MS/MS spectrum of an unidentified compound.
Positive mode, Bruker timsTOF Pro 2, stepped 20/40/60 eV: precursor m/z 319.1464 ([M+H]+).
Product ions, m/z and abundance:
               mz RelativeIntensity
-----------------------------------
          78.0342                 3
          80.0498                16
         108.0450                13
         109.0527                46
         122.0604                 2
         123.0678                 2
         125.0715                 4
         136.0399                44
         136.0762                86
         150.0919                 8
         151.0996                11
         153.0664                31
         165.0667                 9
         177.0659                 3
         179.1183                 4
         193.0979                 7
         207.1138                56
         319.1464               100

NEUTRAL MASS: 318.1380
PRECURSOR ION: C17H20FN2O3+
FRAGMENTS: 153.0664 C7H9N2O2+; 136.0762 C8H10NO+; 109.0527 C6H7NO+
FORMULA: C17H19FN2O3
RDBE: 9
GROUPS: amide, benzene ring, pyridine, aryl fluoride
SMILES: CCC(CNC(=O)c1ccn(C)c(=O)c1)Oc1ccccc1F
